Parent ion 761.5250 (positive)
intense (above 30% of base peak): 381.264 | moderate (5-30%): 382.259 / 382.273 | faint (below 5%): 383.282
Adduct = [2M+H]+
Formula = C23H32N4O
Fragments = 381.264 C23H33N4O+
Instrument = Bruker timsTOF Pro 2
Collision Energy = 20 eV
Ccs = 281.2
